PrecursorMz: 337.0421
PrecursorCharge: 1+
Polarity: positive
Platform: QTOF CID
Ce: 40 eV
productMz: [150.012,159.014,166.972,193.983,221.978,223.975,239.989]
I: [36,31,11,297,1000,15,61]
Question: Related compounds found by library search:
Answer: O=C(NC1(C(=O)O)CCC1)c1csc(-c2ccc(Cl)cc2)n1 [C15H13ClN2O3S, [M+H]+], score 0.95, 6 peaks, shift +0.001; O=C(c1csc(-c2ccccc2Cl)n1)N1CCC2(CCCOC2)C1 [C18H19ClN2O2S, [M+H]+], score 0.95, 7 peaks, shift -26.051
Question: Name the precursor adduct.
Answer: [M+H]+
Question: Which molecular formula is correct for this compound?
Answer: C15H13ClN2O3S
Question: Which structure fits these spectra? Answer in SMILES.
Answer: O=C(O)C1CCN(C(=O)c2csc(-c3cccc(Cl)c3)n2)C1
Question: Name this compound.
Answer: 1-[2-(3-chlorophenyl)-1,3-thiazole-4-carbonyl]pyrrolidine-3-carboxylic acid
